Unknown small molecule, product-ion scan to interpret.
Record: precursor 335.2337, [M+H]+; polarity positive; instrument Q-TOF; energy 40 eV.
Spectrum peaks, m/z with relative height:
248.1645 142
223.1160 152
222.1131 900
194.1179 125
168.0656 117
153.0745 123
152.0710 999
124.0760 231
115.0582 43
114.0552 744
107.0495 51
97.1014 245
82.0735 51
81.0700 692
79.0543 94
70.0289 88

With [M+H]+ as the ion type, we get M = 335.2337 - 1.0073 = 334.2264.
A 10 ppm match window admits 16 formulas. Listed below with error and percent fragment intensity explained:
C19H30N2O3 +2.3 ppm, 92%
C17H32F2N2S +3.0 ppm, 44%
C13H31N6O2P +5.4 ppm, 47%
C12H27FN8O2 +7.0 ppm, 47%
C16H34N2O3S -7.8 ppm, 38%
The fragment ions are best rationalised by C19H30N2O3 (delta +2.3 ppm, RDBE 6).
Main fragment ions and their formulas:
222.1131 C12H16NO3+, loss of C7H15N
152.0710 C8H10NO2+, loss of C11H21NO
114.0552 C5H8NO2+, loss of C14H23NO
97.1014 C7H13+, loss of C12H18N2O3
81.0700 C6H9+, loss of C13H22N2O3
Product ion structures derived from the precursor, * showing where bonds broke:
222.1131 *C(=O)C1CC=CCC1C(=O)N1CCOCC1
152.0710 *NC(=O)C1CC=CCC1C(*)=O
114.0552 *C(=O)N1CCOCC1
97.1014 *C1CCCCCC1
Verdict: N-cycloheptyl-6-(morpholine-4-carbonyl)cyclohex-3-ene-1-carboxamide, formula C19H30N2O3, SMILES C1(C(=O)NC2CCCCCC2)CC=CCC1C(=O)N1CCOCC1.
